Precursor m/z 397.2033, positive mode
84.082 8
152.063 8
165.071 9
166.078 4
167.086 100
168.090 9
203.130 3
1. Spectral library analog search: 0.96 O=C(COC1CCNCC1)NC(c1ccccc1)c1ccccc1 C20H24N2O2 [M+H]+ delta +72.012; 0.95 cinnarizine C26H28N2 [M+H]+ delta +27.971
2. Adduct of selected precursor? [M+H]+
3. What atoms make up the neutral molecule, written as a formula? C25H24N4O
4. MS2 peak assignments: 167.086 C13H11+, 165.071 C13H9+, 84.082 C5H10N+
5. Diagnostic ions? 84.082 = tetrahydropyridinium (piperidine type)
6. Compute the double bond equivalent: 16
7. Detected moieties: amide; nitrile; benzene ring; pyridine; piperidine
8. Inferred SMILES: N#Cc1ccc(NC2CCN(C(=O)C(c3ccccc3)c3ccccc3)CC2)nc1
9. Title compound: 6-{[1-(2,2-diphenylacetyl)piperidin-4-yl]amino}pyridine-3-carbonitrile
10. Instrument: Bruker timsTOF Pro 2
11. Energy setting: 40 eV
12. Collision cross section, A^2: 204.2
